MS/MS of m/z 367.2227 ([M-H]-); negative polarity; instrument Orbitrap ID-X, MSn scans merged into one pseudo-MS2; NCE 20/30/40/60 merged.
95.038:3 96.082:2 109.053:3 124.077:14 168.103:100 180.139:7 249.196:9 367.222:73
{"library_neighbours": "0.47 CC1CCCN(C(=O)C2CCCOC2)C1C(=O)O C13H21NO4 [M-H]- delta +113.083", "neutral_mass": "368.2311", "formula": "C19H32N2O5", "smiles": "CCCC(NC(C)C(=O)N1C(C(=O)O)CC2CCCCC21)C(=O)OCC", "name": "Perindopril"}
